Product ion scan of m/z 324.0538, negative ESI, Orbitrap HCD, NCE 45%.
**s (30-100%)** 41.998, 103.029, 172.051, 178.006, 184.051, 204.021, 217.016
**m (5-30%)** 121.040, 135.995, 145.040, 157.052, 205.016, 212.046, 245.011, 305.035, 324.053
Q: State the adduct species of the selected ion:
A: [M-H]-
Q: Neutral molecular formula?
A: C17H12ClN3O2
Q: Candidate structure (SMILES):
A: O=C(NN=Cc1ccc(-c2ccc(Cl)cc2)o1)c1cccnc1
